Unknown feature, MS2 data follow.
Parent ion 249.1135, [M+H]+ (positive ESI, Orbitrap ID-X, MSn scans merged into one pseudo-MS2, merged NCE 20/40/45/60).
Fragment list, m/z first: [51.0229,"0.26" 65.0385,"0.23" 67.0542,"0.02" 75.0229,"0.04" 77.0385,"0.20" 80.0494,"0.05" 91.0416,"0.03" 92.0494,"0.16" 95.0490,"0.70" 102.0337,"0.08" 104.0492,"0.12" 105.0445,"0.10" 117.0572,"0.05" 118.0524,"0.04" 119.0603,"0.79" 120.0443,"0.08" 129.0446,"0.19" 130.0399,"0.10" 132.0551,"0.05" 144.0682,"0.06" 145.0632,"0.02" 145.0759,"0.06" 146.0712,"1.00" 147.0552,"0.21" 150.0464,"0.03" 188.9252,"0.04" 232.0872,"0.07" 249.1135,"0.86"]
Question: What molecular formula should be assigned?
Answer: C15H12N4
Question: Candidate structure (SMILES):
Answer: Cc1nc2ccccc2nc1N=Nc1ccccc1
